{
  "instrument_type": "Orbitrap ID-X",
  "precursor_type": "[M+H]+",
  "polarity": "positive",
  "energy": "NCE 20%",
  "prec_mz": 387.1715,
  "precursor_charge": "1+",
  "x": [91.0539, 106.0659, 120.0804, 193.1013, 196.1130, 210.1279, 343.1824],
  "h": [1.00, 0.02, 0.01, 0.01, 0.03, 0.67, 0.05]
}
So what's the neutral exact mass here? 386.1642. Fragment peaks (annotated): 343.1824 C20H24FN2O2+, 210.1279 C15H16N+, 196.1130 C11H15FNO+, 91.0539 C7H7+. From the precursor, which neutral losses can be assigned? CO2 (carbon dioxide) to 343.1824. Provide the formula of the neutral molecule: C21H23FN2O4. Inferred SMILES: CC(NC(=O)C(Cc1ccccc1)NC(=O)OCc1ccccc1)C(=O)CF.
